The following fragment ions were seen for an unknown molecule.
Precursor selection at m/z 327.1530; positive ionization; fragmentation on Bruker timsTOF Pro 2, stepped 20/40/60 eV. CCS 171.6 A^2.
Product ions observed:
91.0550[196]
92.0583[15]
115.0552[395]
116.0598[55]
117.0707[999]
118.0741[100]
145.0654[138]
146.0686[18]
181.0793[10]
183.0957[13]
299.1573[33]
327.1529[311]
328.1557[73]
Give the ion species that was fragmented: [M+H]+
Neutral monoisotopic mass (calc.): 326.1453
Looking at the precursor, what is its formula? C19H23N2OS+
Note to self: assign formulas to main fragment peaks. 299.1573 C18H23N2S+, 145.0654 C10H9O+, 117.0707 C9H9+, 115.0552 C9H7+, 91.0550 C7H7+
What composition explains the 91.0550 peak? C7H7+
Neutral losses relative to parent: CO (carbon monoxide) to 299.1573
What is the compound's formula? C19H22N2OS
What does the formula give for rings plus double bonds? 10
Which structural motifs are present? amide; benzene ring; piperidine; thiazole
Please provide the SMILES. c1cccc(C2(C(=O)N3CCC(c4nc(C)cs4)CC3)CC2)c1
